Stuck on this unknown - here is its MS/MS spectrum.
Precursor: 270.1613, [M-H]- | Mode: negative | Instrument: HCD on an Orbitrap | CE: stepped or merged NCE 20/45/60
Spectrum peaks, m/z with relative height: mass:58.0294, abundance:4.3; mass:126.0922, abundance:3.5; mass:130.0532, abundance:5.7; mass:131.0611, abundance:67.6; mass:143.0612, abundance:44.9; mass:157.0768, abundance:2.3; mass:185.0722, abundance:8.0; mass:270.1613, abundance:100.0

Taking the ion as [M-H]-, the neutral mass is 270.1613 + 1.0073 = 271.1686 Da.
Neutral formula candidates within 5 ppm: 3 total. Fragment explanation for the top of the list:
C16H21N3O +0.4 ppm, 100%
C8H23ClFN7 -0.6 ppm, 6%
C13H22FN3O2 -3.8 ppm, 6%
Under C16H21N3O, m/z 126.0922 reads as C7H12NO-; under C8H23ClFN7 it has no valid formula.
The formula C16H21N3O best accounts for the observed fragments, at +0.4 ppm and RDBE 8.
So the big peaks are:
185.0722 C11H9N2O-, loss of C5H11N
143.0612 C9H7N2-, loss of C7H13NO
131.0611 C8H7N2-, loss of C8H13NO
130.0532 C8H6N2-, loss of C8H14NO
58.0294 C2H4NO-, loss of C14H16N2
Which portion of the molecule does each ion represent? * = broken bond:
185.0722 *C(=O)CCCc1nc2ccccc2[nH]1
143.0612 *CCc1nc2ccccc2[nH]1
131.0611 *Cc1nc2ccccc2[nH]1
130.0532 *Cc1nc2ccccc2[nH]1
Everything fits O=C(CCCc1nc2ccccc2[nH]1)NC1CCCC1, a C16H21N3O molecule.
